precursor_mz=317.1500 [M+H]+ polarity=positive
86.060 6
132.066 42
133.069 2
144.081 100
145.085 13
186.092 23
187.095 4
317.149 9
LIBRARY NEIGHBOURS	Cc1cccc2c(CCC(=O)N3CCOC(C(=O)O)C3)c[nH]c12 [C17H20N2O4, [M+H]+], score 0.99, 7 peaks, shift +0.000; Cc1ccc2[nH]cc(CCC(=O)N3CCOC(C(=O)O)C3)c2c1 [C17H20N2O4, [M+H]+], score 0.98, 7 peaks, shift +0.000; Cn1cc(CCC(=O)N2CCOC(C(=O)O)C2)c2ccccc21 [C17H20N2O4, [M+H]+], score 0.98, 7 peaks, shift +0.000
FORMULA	C17H20N2O4
FRAGMENTS	186.092 C12H12NO+, 144.081 C10H10N+, 132.066 C5H10NO3+
SMILES	Cc1cccc2c(CCC(=O)N3CCOCC3C(=O)O)c[nH]c12
INSTRUMENT	Bruker timsTOF Pro 2
COLLISION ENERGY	20 eV
CCS	169.0
